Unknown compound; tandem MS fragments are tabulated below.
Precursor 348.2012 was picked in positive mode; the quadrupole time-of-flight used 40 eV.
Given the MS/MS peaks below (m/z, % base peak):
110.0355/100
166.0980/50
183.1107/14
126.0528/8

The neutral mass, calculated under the [M+H]+ assumption, is 348.2012 - 1.0073 = 347.1939 Da.
Elemental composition C15H24F3N5O (+1.8 ppm, RDBE 5), picked from 25 formulas within 10 ppm.
With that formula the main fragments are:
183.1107 C7H14F3N2+, loss of C8H11N3O
166.0980 C8H12N3O+, loss of C7H13F3N2
126.0528 C4H7F3N+, loss of C11H18N4O
110.0355 C4H4N3O+, loss of C11H21F3N2
Which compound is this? 3-methyl-N-[1-(2-methylpropyl)-1H-pyrazol-4-yl]-4-(2,2,2-trifluoroethyl)piperazine-1-carboxamide, C15H24F3N5O, SMILES CC(C)Cn1cc(NC(=O)N2CCN(CC(F)(F)F)C(C)C2)cn1.
